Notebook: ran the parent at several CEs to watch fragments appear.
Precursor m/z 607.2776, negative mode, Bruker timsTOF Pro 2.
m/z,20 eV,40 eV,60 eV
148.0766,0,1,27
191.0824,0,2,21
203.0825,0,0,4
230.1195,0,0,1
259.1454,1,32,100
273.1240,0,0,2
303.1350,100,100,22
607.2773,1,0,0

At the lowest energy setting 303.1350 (C16H19N2O4-) is the base peak; at the highest, 259.1454 (C15H19N2O2-) is.
Q: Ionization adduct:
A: [2M-H]-
Q: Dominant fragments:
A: 303.1350 C16H19N2O4-; 259.1454 C15H19N2O2-; 191.0824 C10H11N2O2-; 148.0766 C9H10NO-
Q: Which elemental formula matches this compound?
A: C16H20N2O4
Q: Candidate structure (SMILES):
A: CC(=O)NCc1ccc(C(=O)N2CCC(C)(C(=O)O)C2)cc1
